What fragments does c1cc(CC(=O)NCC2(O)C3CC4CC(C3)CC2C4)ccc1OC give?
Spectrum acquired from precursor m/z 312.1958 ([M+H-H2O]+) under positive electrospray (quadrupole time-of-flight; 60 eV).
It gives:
STRONG, above 30% of base peak: m/z 121.0652 [C8H9O+] 164.1440 [C11H18N+]
MEDIUM, 5-30%: m/z 77.0386 [C6H5+] 78.0463 [C6H6+] 79.0540 [C6H7+] 91.0546 [C7H7+] 105.0704 [C8H9+] 119.0860 [C9H11+] 147.1171 [C11H15+]
WEAK, below 5%: m/z 81.0699 [C6H9+] 93.0703 [C7H9+] 106.0414 [C7H6O+]
CCS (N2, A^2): 180.0
